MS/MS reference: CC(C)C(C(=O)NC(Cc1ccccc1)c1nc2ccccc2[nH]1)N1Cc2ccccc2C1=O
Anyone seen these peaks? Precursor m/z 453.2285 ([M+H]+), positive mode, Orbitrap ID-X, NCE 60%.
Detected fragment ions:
Intense: [134.0600 [C8H8NO+], 188.1070 [C12H14NO+]]
Moderate: [55.0542 [C4H7+], 146.0600 [C9H8NO+], 221.1074 [C15H13N2+]]
Faint: [187.1231 [C12H15N2+], 219.0917 [C15H11N2+]]
